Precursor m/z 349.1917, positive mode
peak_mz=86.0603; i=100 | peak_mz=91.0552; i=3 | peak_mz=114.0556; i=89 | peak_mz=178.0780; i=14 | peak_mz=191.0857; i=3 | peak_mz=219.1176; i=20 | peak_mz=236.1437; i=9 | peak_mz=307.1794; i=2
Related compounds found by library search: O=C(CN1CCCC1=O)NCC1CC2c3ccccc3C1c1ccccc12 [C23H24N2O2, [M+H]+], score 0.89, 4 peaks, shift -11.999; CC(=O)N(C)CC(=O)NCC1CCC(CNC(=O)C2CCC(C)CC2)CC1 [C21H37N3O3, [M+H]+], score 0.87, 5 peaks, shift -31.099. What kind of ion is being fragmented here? [M+H]+. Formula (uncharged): C22H24N2O2. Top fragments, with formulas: 219.1176 C17H15+; 114.0556 C5H8NO2+; 86.0603 C4H8NO+. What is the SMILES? CC(=O)N(C)CC(=O)NCC1CC2c3ccccc3C1c1ccccc12. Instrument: Bruker timsTOF Pro 2. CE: 40 eV. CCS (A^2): 184.7.
